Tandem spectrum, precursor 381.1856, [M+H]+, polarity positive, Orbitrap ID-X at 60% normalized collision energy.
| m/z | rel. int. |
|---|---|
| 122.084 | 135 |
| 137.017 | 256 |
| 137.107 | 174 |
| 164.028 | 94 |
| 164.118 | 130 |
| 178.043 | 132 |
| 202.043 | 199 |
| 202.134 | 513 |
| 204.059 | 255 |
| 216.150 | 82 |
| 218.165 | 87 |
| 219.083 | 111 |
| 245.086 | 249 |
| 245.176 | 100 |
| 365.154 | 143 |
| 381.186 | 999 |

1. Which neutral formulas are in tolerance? C20H24N6S (0.0 ppm), C22H27F3S (-0.6 ppm), C19H25F5O2 (+2.2 ppm); 40 CHNOPSFCl formulas within 5 ppm
2. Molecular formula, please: C20H24N6S
3. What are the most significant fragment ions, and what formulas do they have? 365.154 C19H21N6S+; 245.086 C12H13N4S+; 204.059 C10H10N3S+; 202.134 C12H16N3+; 202.043 C10H8N3S+; 137.107 C8H13N2+; 137.017 C6H5N2S+; 122.084 C7H10N2+
4. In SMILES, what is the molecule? CC(C)(C)c1ccc(N2CC3CN(c4nc5cnccc5s4)CC3C2)nn1
